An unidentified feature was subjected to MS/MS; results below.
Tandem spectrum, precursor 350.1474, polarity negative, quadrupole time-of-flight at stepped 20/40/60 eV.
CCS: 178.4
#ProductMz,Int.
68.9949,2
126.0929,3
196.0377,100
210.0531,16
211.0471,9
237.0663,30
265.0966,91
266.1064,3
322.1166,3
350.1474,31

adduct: [M-H]-
formula: C18H20F3N3O
smiles: CCCNC(=O)C1CCCN1c1cc(C(F)(F)F)nc2ccccc12
